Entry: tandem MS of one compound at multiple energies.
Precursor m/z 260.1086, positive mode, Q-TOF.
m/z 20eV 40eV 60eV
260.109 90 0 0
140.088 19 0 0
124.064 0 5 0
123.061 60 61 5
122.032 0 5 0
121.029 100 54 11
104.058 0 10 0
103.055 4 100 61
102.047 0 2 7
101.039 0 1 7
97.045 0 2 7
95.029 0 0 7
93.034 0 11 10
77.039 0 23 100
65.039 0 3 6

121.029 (C7H5O2+) is most intense at low collision energy but is overtaken by 77.039 (C6H5+) at high collision energy.
{"adduct": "[M+H]+", "fragments": "140.088 C8H11FN+, 123.061 C8H8F+, 121.029 C7H5O2+, 103.055 C8H7+, 93.034 C6H5O+, 77.039 C6H5+", "formula": "C15H14FNO2", "name": "N-[2-(4-fluorophenyl)ethyl]-2-hydroxybenzamide", "smiles": "O=C(NCCc1ccc(F)cc1)c1ccccc1O"}
